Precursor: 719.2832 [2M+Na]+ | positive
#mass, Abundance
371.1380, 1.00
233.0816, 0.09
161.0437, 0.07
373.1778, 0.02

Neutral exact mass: 348.1465. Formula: C16H21ClN6O. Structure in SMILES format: O=C(NCc1nc(C)n[nH]1)NCC1CCN(c2ccccc2Cl)C1. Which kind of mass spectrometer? Bruker timsTOF Pro 2. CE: 40 eV. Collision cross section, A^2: 253.5.
